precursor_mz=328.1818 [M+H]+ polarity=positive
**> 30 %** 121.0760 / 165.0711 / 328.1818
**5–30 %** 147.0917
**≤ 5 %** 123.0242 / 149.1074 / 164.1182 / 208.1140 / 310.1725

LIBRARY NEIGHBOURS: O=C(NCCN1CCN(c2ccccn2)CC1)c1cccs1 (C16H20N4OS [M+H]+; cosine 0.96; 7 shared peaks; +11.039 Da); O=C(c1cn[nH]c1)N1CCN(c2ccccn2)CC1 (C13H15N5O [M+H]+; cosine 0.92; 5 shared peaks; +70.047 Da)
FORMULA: C19H22FN3O
NAME: Azaperone
SMILES: O=C(CCCN1CCN(c2ccccn2)CC1)c1ccc(F)cc1
INSTRUMENT: Orbitrap ID-X
COLLISION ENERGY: NCE 20%
